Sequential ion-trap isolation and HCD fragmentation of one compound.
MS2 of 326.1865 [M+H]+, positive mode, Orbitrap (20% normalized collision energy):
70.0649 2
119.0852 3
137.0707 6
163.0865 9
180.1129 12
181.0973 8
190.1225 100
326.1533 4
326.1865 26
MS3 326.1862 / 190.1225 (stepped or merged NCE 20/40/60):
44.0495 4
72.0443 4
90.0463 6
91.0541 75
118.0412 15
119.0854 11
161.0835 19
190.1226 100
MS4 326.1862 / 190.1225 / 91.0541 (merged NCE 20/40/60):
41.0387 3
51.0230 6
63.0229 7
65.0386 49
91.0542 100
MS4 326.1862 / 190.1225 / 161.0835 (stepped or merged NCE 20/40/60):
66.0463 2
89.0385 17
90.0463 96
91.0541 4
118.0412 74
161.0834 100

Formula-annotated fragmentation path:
C19H24N3O2+, minus C7H8N2O gives C12H16NO+, minus C5H9NO gives C7H7+
C19H24N3O2+, minus C7H8N2O gives C12H16NO+, minus C2H5 gives C10H11NO+
Assigned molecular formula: C19H23N3O2. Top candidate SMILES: CCC(C(=O)NCCn1cnc(C2CC2)cc1=O)c1ccccc1.
